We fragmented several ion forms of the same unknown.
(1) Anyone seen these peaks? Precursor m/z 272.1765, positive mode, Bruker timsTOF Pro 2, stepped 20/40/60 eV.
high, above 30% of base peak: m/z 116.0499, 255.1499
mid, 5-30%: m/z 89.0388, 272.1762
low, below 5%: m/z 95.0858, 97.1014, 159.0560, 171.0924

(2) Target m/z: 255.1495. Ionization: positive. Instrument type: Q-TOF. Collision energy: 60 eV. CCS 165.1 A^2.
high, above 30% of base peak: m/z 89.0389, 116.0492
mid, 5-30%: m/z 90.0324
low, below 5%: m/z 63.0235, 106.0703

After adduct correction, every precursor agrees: 271.1692 from 272.1765 as [M+H]+, 271.1688 from 255.1495 as [M+H-NH3]+.
Formula: C16H21N3O
Fragments: from the [M+H-NH3]+ precursor, 116.0492 C8H6N+; 89.0389 C7H5+; 63.0235 C5H3+
Smiles: N#Cc1cccc(CNC2CCCCCC2C(N)=O)c1
